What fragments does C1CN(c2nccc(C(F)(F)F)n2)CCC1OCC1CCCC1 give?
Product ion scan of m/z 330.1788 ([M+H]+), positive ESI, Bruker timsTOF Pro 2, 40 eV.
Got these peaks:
above 30% of base peak: [176.0437	202.0593	230.0907]
below 5%: [164.0436	174.0277	156.0374	147.0172	188.0434	228.0754	182.0536]
CCS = 180.6
